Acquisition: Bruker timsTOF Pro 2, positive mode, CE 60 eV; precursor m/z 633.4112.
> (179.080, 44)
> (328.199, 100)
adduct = [2M+Na]+
formula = C17H27N3O2
smiles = CCc1ccc(CN(C)C(=O)NCCNC(=O)C(C)C)cc1
